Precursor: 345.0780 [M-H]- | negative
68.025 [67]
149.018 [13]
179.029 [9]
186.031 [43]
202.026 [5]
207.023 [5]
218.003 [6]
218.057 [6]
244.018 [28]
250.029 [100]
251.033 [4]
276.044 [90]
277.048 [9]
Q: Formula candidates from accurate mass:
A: C14H14N6O3S (+1.3 ppm), C12H17F3O8 (-6.6 ppm), C12H19ClF3N2O2P (+8.1 ppm), C10H16ClN8O2P (+8.8 ppm), C9H12F2N10OS (-9.1 ppm); 108 CHNOPSFCl formulas within 10 ppm
Q: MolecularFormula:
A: C14H14N6O3S
Q: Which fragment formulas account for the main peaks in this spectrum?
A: 276.044 C12H10N3O3S-; 250.029 C10H8N3O3S-; 244.018 C11H6N3O2S-; 186.031 C9H4N3O2-; 68.025 C2H2N3-
Q: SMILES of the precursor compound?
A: COC(=O)c1cc(C)nc2nc(SCCn3cncn3)[nH]c(=O)c12
Q: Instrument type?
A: Bruker timsTOF Pro 2
Q: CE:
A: 40 eV
Q: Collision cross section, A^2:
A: 179.9
